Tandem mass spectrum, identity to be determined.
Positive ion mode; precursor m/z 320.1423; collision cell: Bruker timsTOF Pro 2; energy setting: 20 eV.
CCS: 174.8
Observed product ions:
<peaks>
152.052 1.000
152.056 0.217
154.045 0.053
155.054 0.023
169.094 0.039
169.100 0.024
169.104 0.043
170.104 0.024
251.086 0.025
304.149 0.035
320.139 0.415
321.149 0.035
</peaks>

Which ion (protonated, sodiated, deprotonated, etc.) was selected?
[M+H]+
Deduce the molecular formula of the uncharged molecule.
C16H21N3O2S
What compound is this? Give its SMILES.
CC(NC(=O)C1CC(=O)N(C2CC2)C1)c1csc(C2CC2)n1
